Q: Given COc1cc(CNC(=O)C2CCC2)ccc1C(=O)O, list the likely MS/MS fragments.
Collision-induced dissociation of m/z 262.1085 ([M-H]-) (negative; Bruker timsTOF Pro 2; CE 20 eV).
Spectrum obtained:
120.0454 3
188.1074 10
190.0869 8
203.0945 4
218.1180 100
CCS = 173.2
